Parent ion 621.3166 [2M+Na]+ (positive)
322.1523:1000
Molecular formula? C17H21N3O2
Interpreted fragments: 322.1523 C17H21N3NaO2+
Instrument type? Bruker timsTOF Pro 2
CE: 20 eV
CCS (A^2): 239.2
